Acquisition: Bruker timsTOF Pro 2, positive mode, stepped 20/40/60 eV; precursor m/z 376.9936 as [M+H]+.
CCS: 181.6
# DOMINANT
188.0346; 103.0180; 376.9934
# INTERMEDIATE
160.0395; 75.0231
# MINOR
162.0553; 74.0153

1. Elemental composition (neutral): C16H10BrFN2O3
2. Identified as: N-(4-bromo-2-fluorophenyl)-2-methyl-1,3-dioxo-2,3-dihydro-1H-isoindole-5-carboxamide
3. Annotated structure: CN1C(=O)c2ccc(C(=O)Nc3ccc(Br)cc3F)cc2C1=O
